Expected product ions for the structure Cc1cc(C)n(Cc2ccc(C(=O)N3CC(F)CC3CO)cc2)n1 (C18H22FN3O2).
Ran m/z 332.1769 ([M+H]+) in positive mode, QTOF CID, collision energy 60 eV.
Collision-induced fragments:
>30%: 90.047	91.055	118.042. 5-30%: 77.039	89.039	105.071	170.097	177.095.
